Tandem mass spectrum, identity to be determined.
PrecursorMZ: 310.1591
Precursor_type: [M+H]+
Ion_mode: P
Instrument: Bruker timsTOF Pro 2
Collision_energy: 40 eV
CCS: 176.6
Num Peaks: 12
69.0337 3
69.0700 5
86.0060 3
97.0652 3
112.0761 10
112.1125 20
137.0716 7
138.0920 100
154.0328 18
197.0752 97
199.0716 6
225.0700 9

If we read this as [M+H]+, the neutral should be 310.1591 - 1.0073 = 309.1518 Da.
25 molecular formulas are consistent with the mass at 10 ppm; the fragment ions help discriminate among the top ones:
C10H18F3N7O -2.2 ppm, 53%
C15H23N3O2S +2.3 ppm, 98%
C8H20FN9OS +7.3 ppm, 95%
C15H20FN3O3 +9.6 ppm, 53%
Fragment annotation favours C15H23N3O2S, with a +2.3 ppm error and RDBE of 6.
Consistent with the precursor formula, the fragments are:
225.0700 C10H13N2O2S+, loss of C5H11N
197.0752 C9H13N2OS+, loss of C6H11NO
154.0328 C7H8NOS+, loss of C8H16N2O
138.0920 C8H12NO+, loss of C7H12N2OS
137.0716 C7H9N2O+, loss of C8H15NOS
112.1125 C7H14N+, loss of C8H10N2O2S
112.0761 C6H10NO+, loss of C9H14N2OS
All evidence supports C15H23N3O2S with the connectivity CCCc1cc(O)nc(SC(C)C(=O)NC2CCCC2)n1.
